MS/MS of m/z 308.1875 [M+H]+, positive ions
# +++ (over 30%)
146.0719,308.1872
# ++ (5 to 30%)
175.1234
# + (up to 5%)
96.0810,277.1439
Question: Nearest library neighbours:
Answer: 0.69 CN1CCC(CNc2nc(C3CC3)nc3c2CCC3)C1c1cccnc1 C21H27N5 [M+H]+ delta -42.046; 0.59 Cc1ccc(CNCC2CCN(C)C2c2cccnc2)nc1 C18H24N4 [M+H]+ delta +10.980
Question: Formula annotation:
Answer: C18H21N5
Question: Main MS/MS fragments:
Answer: 175.1234 C11H15N2+, 146.0719 C8H8N3+, 96.0810 C6H10N+
Question: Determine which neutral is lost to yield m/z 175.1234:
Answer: C7H7N3
Question: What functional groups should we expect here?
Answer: tertiary amine, nitrile, pyridine, pyrrolidine
Question: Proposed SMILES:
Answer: CN(CC1CCN(C)C1c1cccnc1)c1ccc(C#N)cn1
Question: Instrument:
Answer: Bruker timsTOF Pro 2
Question: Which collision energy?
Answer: 20 eV
Question: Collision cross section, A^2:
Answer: 176.5
